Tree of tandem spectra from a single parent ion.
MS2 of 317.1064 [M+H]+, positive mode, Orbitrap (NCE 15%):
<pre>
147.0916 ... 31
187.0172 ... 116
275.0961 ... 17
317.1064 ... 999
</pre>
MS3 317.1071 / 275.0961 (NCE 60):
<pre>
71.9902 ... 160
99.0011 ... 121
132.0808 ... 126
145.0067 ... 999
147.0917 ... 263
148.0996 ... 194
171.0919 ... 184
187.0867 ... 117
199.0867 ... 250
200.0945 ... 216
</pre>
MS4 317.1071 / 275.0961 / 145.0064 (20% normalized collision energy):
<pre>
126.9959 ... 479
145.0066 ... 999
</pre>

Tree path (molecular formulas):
C15H17N4O2S+, minus C2H2O gives C13H15N4OS+
Q: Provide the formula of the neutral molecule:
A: C15H16N4O2S
Q: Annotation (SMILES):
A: CC(=O)Nc1nc(C(=O)Nc2ccc3c(c2)N(C)CC3)cs1
